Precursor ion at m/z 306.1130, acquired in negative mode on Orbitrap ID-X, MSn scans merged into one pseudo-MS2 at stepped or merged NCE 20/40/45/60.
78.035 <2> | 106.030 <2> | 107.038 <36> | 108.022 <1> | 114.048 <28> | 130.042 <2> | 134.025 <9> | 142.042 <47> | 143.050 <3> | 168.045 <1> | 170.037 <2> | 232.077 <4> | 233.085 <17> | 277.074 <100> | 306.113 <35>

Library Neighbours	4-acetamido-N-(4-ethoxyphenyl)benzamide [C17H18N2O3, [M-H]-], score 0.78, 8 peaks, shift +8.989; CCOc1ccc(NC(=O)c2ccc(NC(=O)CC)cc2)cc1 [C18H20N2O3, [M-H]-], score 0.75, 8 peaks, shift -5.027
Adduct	[M-H]-
Candidate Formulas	C7H17F4N7S (+0.2 ppm), C11H18F5NO3 (-1.3 ppm), C19H17NO3 (-1.8 ppm), C10H19FN5O3P (-2.2 ppm); 19 CHNOPSFCl formulas within 5 ppm
Formula	C19H17NO3
Precursor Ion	C19H16NO3-
Fragments	277.074 C17H11NO3-, 233.085 C16H11NO-, 232.077 C16H10NO-, 143.050 C10H7O-, 142.042 C10H6O-, 134.025 C7H4NO2-, 114.048 C9H6-, 107.038 C6H5NO-
Smiles	CCOc1ccc(NC(=O)c2cc3ccccc3cc2O)cc1
